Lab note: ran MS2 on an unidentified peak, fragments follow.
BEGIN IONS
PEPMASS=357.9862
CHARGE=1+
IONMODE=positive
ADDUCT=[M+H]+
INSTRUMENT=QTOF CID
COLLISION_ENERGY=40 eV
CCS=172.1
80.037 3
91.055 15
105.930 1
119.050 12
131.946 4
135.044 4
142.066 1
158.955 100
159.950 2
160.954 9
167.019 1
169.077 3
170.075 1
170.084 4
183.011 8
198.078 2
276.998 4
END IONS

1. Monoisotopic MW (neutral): 356.9783
2. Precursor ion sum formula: C12H13BrN3O3S+
3. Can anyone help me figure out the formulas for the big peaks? 183.011 C8H7O3S+, 158.955 C4H4BrN2+, 119.050 C8H7O+, 91.055 C7H7+, 80.037 C4H4N2+
4. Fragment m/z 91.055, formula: C7H7+
5. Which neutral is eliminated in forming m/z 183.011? C4H6BrN3
6. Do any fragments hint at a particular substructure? 91.055 = benzyl/tropylium
7. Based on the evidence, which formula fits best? C12H12BrN3O3S
8. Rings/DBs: 8
9. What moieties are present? sulfonamide; benzene ring; pyrazole; aryl bromide
10. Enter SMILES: O=S(=O)(NCc1[nH]ncc1Br)c1cccc2c1OCC2
11. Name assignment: N-[(4-bromo-1H-pyrazol-5-yl)methyl]-2,3-dihydro-1-benzofuran-7-sulfonamide
